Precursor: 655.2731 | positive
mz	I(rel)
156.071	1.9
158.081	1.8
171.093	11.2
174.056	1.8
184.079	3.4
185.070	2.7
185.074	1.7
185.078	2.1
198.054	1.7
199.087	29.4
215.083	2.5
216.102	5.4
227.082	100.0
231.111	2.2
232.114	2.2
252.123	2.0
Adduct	[2M+H]+
Formula	C16H17N5O3
Fragments	227.082 C13H11N2O2+, 199.087 C12H11N2O+, 171.093 C11H11N2+
Smiles	COC(=O)c1c(NC(=O)C(C)n2cncn2)c2ccccc2n1C
Instrument	Bruker timsTOF Pro 2
Collision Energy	60 eV
Ccs	245.4
